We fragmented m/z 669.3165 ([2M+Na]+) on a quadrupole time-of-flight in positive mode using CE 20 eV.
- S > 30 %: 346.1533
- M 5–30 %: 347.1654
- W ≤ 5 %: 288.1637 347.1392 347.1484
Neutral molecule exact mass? 323.1634. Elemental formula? C19H21N3O2. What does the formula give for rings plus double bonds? 11.
